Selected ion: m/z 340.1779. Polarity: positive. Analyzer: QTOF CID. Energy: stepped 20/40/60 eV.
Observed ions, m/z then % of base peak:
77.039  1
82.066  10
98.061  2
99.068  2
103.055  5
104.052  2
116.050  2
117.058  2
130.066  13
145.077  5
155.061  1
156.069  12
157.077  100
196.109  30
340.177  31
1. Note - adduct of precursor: [M+H]+
2. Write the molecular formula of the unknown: C18H21N5O2
3. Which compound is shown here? (3R,4R)-4-[(1-methyl-1H-pyrazol-4-yl)oxy]-1-[(1-phenyl-1H-imidazol-2-yl)methyl]pyrrolidin-3-ol
4. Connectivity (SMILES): Cn1cc(OC2CN(Cc3nccn3-c3ccccc3)CC2O)cn1
